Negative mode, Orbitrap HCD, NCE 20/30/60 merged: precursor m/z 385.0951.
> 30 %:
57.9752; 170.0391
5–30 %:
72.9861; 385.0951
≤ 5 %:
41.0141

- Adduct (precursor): [M-H]-
- Formula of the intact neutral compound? C16H17F3N4O2S
- For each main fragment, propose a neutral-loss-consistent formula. 170.0391 C6H8N3OS-
- Which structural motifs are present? urea; benzene ring; trifluoromethyl
- Known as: 3-[5-(oxolan-2-yl)-1,3,4-thiadiazol-2-yl]-1-{1-[3-(trifluoromethyl)phenyl]ethyl}urea
- Molecular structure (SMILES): CC(NC(=O)Nc1nnc(C2CCCO2)s1)c1cccc(C(F)(F)F)c1
